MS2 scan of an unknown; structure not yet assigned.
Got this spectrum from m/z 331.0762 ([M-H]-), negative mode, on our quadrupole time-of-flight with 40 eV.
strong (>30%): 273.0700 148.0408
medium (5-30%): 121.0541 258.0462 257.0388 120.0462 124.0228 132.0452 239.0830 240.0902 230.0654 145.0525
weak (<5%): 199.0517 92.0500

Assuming [M-H]-, what neutral mass results? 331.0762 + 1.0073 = 332.0835 Da.
For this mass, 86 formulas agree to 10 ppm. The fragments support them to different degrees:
C9H16N8O2S2 -0.9 ppm, 100%
C16H16N2O4S +1.2 ppm, 100%
C10H17N6O3PS +4.3 ppm, 100%
Peak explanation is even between C16H16N2O4S and C9H16N8O2S2. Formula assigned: C16H16N2O4S (+1.2 ppm, RDBE 10).
Candidate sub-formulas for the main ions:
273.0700 C14H13N2O2S-, loss of C2H2O2
258.0462 C13H10N2O2S-, loss of C3H5O2
257.0388 C13H9N2O2S-, loss of C3H6O2
148.0408 C8H6NO2-, loss of C8H9NO2S
121.0541 C7H7NO-, loss of C9H8NO3S
Annotation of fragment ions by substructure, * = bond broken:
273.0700 *Oc1ccc(NC(=O)c2csc(C3CC3)n2)c(C)c1
258.0462 *Oc1ccc(NC(=O)c2csc(C3CC3)n2)c(*)c1
257.0388 *Oc1ccc(NC(=O)c2csc(C3CC3)n2)c(*)c1
148.0408 *Oc1ccc(NC(*)=O)c(C)c1
Compound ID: 2-[4-(2-cyclopropyl-1,3-thiazole-4-amido)-3-methylphenoxy]acetic acid; molecular formula C16H16N2O4S; SMILES Cc1cc(OCC(=O)O)ccc1NC(=O)c1csc(C2CC2)n1
Exact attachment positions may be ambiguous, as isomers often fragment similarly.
